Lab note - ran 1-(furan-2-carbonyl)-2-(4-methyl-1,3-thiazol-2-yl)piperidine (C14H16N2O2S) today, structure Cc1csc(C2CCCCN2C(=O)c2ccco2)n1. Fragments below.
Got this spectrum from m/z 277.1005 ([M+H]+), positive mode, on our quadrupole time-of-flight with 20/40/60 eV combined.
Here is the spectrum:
95.013   100 C5H3O2+
277.101   39 C14H17N2O2S+
164.071   35 C9H10NO2+
178.087   11 C10H12NO2+
166.069   11 C9H12NS+
112.022   6 C5H6NS+
100.022   4 C4H6NS+
208.043   4
137.030   4 C7H7NS+
138.037   4 C7H8NS+
150.038   3 C8H8NS+
259.090   3 C14H15N2OS+
